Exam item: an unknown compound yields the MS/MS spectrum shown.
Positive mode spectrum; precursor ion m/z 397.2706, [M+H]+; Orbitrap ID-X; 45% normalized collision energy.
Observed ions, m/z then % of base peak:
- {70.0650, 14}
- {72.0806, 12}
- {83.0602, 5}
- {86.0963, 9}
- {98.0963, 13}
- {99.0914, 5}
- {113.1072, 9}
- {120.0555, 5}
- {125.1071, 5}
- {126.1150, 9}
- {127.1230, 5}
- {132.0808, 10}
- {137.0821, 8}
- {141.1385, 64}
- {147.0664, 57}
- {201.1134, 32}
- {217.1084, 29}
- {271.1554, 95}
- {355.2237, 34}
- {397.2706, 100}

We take [M+H]+, so the intact neutral weighs 397.2706 - 1.0073 = 396.2633 Da.
Against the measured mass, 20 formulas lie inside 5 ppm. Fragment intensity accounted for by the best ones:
C22H40N2S2 +0.1 ppm, 76%
C22H32N6O -1.1 ppm, 100%
C14H34ClFN10 -1.8 ppm, 73%
Annotation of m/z 147.0664 as C7H7N4+ requires C22H32N6O; C22H40N2S2 cannot supply it.
Of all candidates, C22H32N6O explains the product ions best (-1.1 ppm, RDBE 10).
Fragment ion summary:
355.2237 C19H27N6O+, loss of propene (C3H6)
271.1554 C15H19N4O+, loss of C7H14N2
217.1084 C11H13N4O+, loss of C11H20N2
201.1134 C11H13N4+, loss of C11H20N2O
147.0664 C7H7N4+, loss of C15H26N2O
141.1385 C8H17N2+, loss of C14H16N4O
70.0650 C4H8N+, loss of C18H25N5O
Fragment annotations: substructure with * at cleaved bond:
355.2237 *N1CCN(CC#CCOC2CCN(c3ccc4nccn4n3)CC2)CC1
271.1554 *CC#CCOC1CCN(c2ccc3nccn3n2)CC1
217.1084 *OC1CCN(c2ccc3nccn3n2)CC1
201.1134 *C1CCN(c2ccc3nccn3n2)CC1
Assigned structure CC(C)N1CCN(CC#CCOC2CCN(c3ccc4nccn4n3)CC2)CC1; molecular formula C22H32N6O.
